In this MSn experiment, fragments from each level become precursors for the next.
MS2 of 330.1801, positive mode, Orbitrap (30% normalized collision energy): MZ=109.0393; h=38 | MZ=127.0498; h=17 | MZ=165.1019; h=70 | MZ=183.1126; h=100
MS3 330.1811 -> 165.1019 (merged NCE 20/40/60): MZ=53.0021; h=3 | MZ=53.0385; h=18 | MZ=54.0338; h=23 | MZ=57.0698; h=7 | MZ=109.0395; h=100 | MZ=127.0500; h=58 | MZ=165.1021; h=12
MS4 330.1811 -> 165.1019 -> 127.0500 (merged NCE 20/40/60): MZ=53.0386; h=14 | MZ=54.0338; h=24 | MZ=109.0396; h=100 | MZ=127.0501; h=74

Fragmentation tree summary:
C18H24N3O3+ -(C9H11NO2)-> C9H13N2O+
Question: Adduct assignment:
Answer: [M+H]+
Question: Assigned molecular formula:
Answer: C18H23N3O3
Question: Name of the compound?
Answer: 4-[1-(butan-2-yl)-5-methyl-1H-pyrazole-3-carbonyl]-6-methoxy-3,4-dihydro-2H-1,4-benzoxazine
Question: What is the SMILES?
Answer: CCC(C)n1nc(C(=O)N2CCOc3ccc(OC)cc32)cc1C
